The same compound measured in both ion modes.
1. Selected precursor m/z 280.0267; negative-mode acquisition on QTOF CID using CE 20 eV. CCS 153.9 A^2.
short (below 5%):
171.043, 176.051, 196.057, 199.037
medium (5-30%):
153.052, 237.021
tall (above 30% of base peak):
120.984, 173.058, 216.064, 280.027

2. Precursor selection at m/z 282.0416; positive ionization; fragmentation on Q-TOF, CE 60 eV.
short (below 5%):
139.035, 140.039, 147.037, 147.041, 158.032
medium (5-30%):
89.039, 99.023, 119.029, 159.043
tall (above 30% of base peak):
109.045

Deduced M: 281.0340 from 280.0267 as [M-H]-, 281.0343 from 282.0416 as [M+H]+.
Formula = C10H10F3NO3S
Fragments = from the [M-H]- precursor, 237.021 C9H8F3O2S-; 120.984 C2H3NO3S-
Smiles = NC(=O)CS(=O)(=O)Cc1cccc(C(F)(F)F)c1
